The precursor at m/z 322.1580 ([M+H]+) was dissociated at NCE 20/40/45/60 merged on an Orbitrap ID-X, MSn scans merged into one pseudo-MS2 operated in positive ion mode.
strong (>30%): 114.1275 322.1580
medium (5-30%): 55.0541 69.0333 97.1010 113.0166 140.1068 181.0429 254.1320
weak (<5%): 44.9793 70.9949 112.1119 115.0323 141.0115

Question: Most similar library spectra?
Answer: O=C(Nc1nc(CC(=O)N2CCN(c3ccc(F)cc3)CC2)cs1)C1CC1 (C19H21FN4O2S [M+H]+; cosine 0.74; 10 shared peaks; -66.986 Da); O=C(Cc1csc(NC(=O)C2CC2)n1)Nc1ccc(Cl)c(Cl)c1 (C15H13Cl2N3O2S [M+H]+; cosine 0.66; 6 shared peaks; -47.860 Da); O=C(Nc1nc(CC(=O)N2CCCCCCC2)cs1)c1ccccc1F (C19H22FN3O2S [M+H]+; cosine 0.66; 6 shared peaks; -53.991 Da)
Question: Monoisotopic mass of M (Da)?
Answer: 321.1511
Question: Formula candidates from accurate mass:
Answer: C16H23N3O2S (-1.2 ppm), C13H24FN3O3S (-4.7 ppm), C8H22ClF2N7O2 (+4.9 ppm); 16 CHNOPSFCl formulas within 5 ppm
Question: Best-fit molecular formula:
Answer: C16H23N3O2S
Question: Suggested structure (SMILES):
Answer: CCC1CCCCN1C(=O)Cc1csc(NC(=O)C2CC2)n1
